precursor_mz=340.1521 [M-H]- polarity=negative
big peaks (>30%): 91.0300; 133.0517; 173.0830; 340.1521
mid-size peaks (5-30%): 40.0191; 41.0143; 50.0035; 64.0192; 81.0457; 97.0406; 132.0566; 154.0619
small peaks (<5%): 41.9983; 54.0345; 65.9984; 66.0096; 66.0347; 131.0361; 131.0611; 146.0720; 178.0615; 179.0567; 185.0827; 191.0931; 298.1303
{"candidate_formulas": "C16H27N3OS2 (-0.5 ppm), C16H19N7O2 (-1.9 ppm), C18H28ClNOS (+4.0 ppm), C17H28NO2PS (+4.5 ppm), C16H21F6N (+4.6 ppm); 23 CHNOPSFCl formulas within 5 ppm", "formula": "C16H19N7O2", "precursor_ion": "C16H18N7O2-", "fragments": "173.0830 C9H9N4-, 154.0619 C6H8N3O2-, 133.0517 C6H5N4-, 132.0566 C7H6N3-, 91.0300 C5H3N2-", "groups": "pyrrolidine, pyrimidine", "smiles": "Cn1c(N2CCC(Nc3ncnn4cccc34)C2)cc(=O)n(C)c1=O", "instrument": "Orbitrap ID-X, MSn scans merged into one pseudo-MS2", "collision_energy": "merged NCE 20/30/40/60"}
